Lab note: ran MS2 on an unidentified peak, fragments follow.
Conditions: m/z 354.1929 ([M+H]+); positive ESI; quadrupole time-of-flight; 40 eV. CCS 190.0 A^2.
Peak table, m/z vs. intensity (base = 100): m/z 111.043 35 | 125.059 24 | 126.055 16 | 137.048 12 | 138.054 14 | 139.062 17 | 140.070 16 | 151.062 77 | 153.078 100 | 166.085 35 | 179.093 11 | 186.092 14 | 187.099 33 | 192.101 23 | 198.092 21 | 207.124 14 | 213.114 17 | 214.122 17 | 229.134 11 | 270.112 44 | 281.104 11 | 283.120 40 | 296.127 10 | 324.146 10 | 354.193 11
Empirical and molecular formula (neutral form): C19H23N5O2
Molecular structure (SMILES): c1[nH]c2ccc(OC)cc2c1C1CCN(c2ncnc(N)c2OC)CC1
